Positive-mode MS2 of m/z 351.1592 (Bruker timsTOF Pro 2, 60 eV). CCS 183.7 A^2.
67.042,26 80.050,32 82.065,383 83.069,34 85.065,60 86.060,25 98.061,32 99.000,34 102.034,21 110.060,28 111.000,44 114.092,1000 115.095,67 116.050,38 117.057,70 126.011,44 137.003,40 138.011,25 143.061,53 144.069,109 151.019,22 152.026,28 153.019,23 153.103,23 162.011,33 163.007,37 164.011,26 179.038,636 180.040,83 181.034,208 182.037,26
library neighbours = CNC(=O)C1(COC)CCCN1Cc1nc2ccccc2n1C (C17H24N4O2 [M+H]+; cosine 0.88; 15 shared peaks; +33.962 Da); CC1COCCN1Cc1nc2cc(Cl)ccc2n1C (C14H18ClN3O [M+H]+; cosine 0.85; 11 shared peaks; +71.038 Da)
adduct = [M+H]+
candidate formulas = C16H28Cl2N2O2 (-2.5 ppm), C17H23ClN4O2 (+2.8 ppm), C15H24F6S (+4.7 ppm); 67 CHNOPSFCl formulas within 10 ppm
formula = C17H23ClN4O2
fragments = 179.038 C9H8ClN2+; 114.092 C6H12NO+; 82.065 C5H8N+
smiles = CNC(=O)C1(COC)CCCN1Cc1nc2ccc(Cl)cc2n1C
